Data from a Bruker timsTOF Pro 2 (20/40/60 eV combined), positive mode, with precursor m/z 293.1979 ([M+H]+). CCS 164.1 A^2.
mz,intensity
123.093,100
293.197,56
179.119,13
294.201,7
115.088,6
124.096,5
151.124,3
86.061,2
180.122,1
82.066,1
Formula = C15H24N4O2
Smiles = CNC(=O)C1CN(C(=O)C(C)Cc2c(C)nn(C)c2C)C1
Name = N-methyl-1-[2-methyl-3-(1,3,5-trimethyl-1H-pyrazol-4-yl)propanoyl]azetidine-3-carboxamide
